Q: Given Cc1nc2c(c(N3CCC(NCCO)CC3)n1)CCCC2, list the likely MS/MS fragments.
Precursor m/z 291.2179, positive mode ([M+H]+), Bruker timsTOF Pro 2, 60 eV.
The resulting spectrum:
79.0547 60, 80.0501 69, 81.0706 179, 91.0548 80, 93.0576 47, 94.0657 52, 107.0611 65, 108.0814 433, 121.0766 102, 135.0921 1000, 148.0881 257, 149.1077 154, 162.1030 86, 164.1192 49, 176.1185 625, 190.1344 58
